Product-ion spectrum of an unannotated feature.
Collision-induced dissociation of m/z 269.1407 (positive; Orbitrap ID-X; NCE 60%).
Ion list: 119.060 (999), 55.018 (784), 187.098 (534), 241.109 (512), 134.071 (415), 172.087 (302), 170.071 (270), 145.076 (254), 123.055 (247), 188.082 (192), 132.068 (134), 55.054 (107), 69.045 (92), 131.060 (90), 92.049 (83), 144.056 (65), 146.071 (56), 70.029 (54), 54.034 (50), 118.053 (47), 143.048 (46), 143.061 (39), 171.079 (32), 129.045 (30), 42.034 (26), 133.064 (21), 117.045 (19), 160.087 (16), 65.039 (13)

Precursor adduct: [M+H]+
Mass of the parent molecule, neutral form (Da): 268.1324
Formula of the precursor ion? C15H17N4O+
Dominant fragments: 241.109 C13H13N4O+, 187.098 C10H11N4+, 145.076 C9H9N2+, 132.068 C8H8N2+, 123.055 C6H7N2O+, 119.060 C7H7N2+, 69.045 C3H5N2+, 55.054 C4H7+
m/z 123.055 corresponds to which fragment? C6H7N2O+
NEUTRAL_LOSSES: C2H4 (ethylene) to 241.109
Predicted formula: C15H16N4O
Ring/double-bond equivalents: 10
Substructure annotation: benzene ring; imidazole
Give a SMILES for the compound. c1ccc2c(c1)ncn2CCc1noc(C2CCC2)n1
